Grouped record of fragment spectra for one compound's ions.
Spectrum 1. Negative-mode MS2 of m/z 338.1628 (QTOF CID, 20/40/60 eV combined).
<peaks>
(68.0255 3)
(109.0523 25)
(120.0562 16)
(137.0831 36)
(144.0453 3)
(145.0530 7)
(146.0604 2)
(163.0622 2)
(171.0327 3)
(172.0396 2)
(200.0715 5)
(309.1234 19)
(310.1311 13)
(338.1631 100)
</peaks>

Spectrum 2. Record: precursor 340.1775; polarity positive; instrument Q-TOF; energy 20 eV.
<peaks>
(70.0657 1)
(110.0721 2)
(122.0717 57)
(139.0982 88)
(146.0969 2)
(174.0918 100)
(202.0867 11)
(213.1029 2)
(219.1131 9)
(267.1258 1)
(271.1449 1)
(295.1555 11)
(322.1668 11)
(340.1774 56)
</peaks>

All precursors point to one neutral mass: 339.1701 from 338.1628 as [M-H]-; 339.1702 from 340.1775 as [M+H]+.
Q: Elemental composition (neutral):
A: C18H21N5O2
Q: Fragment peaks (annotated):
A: from the [M+H]+ precursor, 322.1668 C18H20N5O+, 202.0867 C12H12NO2+, 174.0918 C11H12NO+, 139.0982 C6H11N4+, 122.0717 C6H8N3+
Q: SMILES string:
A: C1(NC(=O)Cc2c[nH]c3cccc(OCC)c23)(c2nnc[nH]2)CCC1
Q: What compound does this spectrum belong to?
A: 2-(4-ethoxy-1H-indol-3-yl)-N-[1-(4H-1,2,4-triazol-3-yl)cyclobutyl]acetamide
